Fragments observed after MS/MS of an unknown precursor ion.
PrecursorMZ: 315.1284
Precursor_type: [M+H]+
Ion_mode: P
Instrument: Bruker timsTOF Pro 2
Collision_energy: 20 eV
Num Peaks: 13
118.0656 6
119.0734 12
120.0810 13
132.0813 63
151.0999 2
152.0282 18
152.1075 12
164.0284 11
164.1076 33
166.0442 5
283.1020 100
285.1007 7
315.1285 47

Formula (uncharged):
C16H18N4OS
Predicted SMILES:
COCCc1ccccc1NCc1nc(-c2cccs2)n[nH]1
